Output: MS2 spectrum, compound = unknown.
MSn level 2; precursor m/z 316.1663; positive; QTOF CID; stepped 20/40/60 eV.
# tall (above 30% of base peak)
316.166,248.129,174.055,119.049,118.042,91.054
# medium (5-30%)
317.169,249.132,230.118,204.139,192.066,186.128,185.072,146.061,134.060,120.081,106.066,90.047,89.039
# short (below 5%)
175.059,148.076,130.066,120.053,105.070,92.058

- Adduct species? [M+H]+
- Which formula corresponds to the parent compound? C17H21N3O3
- Molecular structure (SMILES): CC(C)CC(NC(=O)c1ccc(Cn2ccnc2)cc1)C(=O)O
